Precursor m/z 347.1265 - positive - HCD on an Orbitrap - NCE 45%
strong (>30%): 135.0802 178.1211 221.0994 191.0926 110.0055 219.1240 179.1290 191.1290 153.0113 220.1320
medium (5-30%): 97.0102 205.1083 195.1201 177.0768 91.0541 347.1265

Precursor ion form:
[M+H]+
Monoisotopic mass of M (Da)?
346.1197
PRECURSOR_FORMULA:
C17H20ClN4O2+
Identify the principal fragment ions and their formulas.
219.1240 C11H15N4O+, 191.0926 C9H11N4O+, 178.1211 C9H14N4+
Determine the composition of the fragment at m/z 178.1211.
C9H14N4+
Which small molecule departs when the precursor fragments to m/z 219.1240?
C6H5ClO
Neutral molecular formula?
C17H19ClN4O2
In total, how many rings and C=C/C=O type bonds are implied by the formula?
10
Structural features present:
amide, aniline nitrogen, benzene ring, piperidine, pyrimidine, aryl chloride
Compound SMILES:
O=C(COc1ccc(Cl)cc1)Nc1cc(N2CCCCC2)ncn1
